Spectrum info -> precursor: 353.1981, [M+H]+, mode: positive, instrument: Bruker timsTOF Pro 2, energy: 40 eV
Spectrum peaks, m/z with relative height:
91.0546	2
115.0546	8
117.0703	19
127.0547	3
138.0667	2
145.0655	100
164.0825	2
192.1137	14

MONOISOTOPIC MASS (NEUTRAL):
352.1899
Neutral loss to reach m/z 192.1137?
C10H11NO
So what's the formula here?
C20H24N4O2
Double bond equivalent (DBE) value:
11
Can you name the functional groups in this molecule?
secondary amine; aniline nitrogen; benzene ring; piperidine; furan
Resolved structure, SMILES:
CC(NC1CCCN(c2nccn(C)c2=O)C1)c1cc2ccccc2o1
Name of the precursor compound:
3-(3-{[1-(1-benzofuran-2-yl)ethyl]amino}piperidin-1-yl)-1-methyl-1,2-dihydropyrazin-2-one
